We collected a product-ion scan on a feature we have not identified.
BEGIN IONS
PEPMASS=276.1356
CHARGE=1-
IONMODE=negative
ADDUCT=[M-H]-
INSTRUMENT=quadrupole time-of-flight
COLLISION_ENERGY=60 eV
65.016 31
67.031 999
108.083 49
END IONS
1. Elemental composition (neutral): C14H19N3O3
2. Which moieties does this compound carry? carboxylic acid; amide; pyrazole
3. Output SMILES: O=C(NC1CC(C(=O)O)C1)c1ccnn1C1CCCC1
4. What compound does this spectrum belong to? (1s,3s)-3-(1-cyclopentyl-1H-pyrazole-5-amido)cyclobutane-1-carboxylic acid
